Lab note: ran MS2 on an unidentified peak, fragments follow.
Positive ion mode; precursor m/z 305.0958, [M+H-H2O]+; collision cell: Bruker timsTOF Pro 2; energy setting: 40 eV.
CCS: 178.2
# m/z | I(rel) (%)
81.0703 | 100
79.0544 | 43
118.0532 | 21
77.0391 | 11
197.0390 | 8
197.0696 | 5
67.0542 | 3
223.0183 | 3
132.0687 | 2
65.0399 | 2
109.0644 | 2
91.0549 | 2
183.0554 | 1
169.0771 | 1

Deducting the [M+H-H2O]+ adduct from the precursor gives 305.0958 + 17.0033 = 322.0991 Da.
68 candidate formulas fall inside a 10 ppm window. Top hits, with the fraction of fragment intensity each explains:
C13H12F2N6O2 +0.3 ppm, 100%
C15H18N2O4S +1.1 ppm, 100%
C14H16FN4O2P -1.2 ppm, 100%
C15H16ClFN4O -1.8 ppm, 100%
Tie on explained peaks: C15H18N2O4S vs C13H12F2N6O2. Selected C15H18N2O4S at +1.1 ppm, RDBE 8.
Assign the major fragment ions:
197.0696 C12H9N2O+, loss of C3H8O2S
197.0390 C8H9N2O2S+, loss of C7H8O
118.0532 C7H6N2+, loss of C8H11O3S
81.0703 C6H9+, loss of C9H8N2O3S
79.0544 C6H7+, loss of C9H10N2O3S
77.0391 C6H5+, loss of C9H12N2O3S; phenyl
67.0542 C5H7+, loss of C10H10N2O3S
Bond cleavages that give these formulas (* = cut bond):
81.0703 *CC1(*)CCCC1
77.0391 *c1ccc(*)cc1
67.0542 *C1(*)CCCC1
ID: CS(=O)(=O)c1ccc(-c2noc(CC3(O)CCCC3)n2)cc1  FORMULA: C15H18N2O4S
